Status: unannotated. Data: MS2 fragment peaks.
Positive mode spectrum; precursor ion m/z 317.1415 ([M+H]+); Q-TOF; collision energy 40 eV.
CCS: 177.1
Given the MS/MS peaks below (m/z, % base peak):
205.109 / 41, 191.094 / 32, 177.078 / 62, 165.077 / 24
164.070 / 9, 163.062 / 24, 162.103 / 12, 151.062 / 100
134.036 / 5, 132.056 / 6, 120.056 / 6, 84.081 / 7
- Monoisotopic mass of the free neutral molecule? 316.1336
- Which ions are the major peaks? 177.078 C8H9N4O+; 165.077 C7H9N4O+; 163.062 C7H7N4O+; 162.103 C9H12N3+; 151.062 C6H7N4O+
- From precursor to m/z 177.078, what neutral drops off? C8H9FO
- Characteristic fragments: 84.081 = tetrahydropyridinium (piperidine type)
- Neutral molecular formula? C16H17FN4O2
- Total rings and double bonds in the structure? 10
- Annotated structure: NC(=O)c1ccc(N2CCC(Oc3ccc(F)cc3)CC2)nn1
